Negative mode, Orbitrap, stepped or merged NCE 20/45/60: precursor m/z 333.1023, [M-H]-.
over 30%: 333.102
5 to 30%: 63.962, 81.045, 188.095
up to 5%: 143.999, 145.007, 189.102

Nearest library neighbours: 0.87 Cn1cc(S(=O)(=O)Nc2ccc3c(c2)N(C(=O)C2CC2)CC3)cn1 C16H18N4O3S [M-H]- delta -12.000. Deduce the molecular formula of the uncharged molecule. C15H18N4O3S. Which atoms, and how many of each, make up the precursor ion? C15H17N4O3S-. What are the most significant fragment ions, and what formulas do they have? 188.095 C11H12N2O-, 145.007 C4H5N2O2S-, 81.045 C4H5N2-, 63.962 O2S-. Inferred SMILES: Cn1cc(S(=O)(=O)Nc2ccc(N3CCCCC3=O)cc2)cn1.
